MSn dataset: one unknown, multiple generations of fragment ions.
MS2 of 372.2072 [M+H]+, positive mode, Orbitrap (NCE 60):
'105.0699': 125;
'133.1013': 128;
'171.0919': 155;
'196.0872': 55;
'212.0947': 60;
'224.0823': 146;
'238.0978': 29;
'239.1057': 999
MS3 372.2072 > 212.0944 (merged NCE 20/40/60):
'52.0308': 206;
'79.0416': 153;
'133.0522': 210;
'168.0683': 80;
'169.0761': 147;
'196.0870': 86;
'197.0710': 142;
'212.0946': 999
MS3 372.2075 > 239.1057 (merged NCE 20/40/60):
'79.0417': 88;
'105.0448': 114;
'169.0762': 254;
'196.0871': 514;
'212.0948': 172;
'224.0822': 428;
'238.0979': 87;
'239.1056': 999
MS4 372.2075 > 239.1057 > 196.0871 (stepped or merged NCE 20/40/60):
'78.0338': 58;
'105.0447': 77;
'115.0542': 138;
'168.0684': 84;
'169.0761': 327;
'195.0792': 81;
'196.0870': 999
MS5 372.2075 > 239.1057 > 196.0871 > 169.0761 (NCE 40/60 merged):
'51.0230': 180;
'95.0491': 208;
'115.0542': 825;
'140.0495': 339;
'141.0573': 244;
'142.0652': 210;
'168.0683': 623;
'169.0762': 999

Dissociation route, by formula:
C24H26N3O+ -(C10H13)-> C14H13N3O+ -(C2H3O)-> C12H10N3+ -(CHN)-> C11H9N2+
- Best-fit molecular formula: C24H25N3O
- Identify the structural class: Phenylbenzimidazoles
- Translate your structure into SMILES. COc1ccc(-n2cnc3cc(NCc4ccc(C(C)C)cc4)ccc32)cc1
